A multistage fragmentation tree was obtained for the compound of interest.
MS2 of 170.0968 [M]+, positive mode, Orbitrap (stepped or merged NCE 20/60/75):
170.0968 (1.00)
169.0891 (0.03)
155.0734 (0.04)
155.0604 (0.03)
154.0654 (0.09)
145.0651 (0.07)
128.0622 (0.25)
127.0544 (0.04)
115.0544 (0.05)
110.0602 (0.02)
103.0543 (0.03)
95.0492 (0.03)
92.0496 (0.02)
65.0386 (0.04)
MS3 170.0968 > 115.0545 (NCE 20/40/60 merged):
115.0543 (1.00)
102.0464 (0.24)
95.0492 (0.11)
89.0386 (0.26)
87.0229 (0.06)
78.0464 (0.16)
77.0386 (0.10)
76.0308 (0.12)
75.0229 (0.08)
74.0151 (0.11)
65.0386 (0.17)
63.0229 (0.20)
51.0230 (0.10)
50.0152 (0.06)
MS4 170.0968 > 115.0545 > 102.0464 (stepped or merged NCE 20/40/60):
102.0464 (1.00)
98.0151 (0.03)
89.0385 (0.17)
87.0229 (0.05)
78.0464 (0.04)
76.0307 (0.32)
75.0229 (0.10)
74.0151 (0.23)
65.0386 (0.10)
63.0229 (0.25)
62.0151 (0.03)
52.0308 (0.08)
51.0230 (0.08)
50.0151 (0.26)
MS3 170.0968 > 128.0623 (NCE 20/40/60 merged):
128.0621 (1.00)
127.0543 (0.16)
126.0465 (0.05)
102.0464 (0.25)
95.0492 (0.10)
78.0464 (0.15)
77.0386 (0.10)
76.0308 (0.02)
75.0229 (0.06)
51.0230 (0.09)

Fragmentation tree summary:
C12H12N+ -(C3H5N)-> C9H7+ -(CH)-> C8H6+
C12H12N+ -(C2H4N)-> C10H8+
{"formula": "C12H12N+", "name": "Cyperquat", "smiles": "C[n+]1ccc(-c2ccccc2)cc1"}
